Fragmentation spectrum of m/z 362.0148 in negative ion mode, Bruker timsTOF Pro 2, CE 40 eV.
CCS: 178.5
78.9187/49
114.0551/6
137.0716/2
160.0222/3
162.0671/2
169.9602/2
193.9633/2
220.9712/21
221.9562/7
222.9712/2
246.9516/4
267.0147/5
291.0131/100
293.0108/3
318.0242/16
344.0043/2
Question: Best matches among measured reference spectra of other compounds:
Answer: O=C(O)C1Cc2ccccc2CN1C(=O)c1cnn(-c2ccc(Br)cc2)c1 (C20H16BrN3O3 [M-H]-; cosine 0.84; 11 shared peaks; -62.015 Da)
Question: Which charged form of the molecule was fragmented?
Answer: [M-H]-
Question: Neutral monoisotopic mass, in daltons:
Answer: 363.0219
Question: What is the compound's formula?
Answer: C15H14BrN3O3
Question: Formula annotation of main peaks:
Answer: 318.0242 C14H13BrN3O-, 291.0131 C13H12BrN2O-, 220.9712 C9H6BrN2-, 114.0551 C5H8NO2-, 78.9187 Br-
Question: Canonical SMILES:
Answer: O=C(O)C1CCCN1C(=O)c1cnn(-c2cccc(Br)c2)c1
